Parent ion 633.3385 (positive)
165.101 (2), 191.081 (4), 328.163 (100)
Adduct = [2M+Na]+
Formula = C16H23N3O3
Groups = lactam, methoxy, urea, benzene ring
Smiles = COc1ccccc1CNC(=O)NCCCN1CCCC1=O
Instrument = Bruker timsTOF Pro 2
Collision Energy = 20/40/60 eV combined
Ccs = 247.5
